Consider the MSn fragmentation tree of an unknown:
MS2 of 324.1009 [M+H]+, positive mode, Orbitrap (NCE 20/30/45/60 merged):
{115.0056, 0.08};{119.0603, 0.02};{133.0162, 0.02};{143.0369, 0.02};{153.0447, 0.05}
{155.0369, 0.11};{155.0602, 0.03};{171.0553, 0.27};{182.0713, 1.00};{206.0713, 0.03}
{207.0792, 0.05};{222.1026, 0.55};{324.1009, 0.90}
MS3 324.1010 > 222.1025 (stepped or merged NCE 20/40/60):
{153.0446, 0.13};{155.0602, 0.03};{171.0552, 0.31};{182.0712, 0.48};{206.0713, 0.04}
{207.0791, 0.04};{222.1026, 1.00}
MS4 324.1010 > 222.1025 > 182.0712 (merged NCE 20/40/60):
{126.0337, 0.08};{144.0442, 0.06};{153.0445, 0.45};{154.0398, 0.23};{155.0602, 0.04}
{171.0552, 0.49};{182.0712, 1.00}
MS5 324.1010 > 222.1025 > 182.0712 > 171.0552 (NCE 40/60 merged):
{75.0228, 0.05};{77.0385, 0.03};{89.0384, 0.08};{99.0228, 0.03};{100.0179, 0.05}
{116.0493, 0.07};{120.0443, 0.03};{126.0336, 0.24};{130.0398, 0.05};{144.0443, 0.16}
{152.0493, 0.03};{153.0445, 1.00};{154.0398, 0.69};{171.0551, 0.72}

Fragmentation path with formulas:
C17H15ClN5+ -(C3H3ClN2)-> C14H12N3+ -(C3H4)-> C11H8N3+
Question: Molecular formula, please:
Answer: C17H14ClN5
Question: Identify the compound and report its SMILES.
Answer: N#Cc1cc(N2CC(Cn3cc(Cl)cn3)C2)nc2ccccc12
